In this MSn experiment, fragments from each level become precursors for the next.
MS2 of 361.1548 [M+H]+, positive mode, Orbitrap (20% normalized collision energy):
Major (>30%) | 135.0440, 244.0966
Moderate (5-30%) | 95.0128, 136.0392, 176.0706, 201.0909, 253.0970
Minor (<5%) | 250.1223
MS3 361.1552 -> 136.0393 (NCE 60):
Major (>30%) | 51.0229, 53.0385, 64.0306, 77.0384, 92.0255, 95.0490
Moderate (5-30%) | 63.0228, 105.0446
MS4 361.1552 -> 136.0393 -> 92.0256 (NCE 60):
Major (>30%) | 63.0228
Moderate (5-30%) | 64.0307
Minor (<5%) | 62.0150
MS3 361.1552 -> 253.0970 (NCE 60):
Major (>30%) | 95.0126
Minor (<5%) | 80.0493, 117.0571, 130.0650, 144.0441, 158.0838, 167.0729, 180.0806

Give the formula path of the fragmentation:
C22H21N2O3+ -(C15H15NO)-> C7H6NO2+ -(CH2NO)-> C6H4O+
C22H21N2O3+ -(C7H8O)-> C15H13N2O2+
- MolecularFormula: C22H20N2O3
- Proposed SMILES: COc1ccc(C(CNC(=O)c2ccco2)c2c[nH]c3ccccc23)cc1
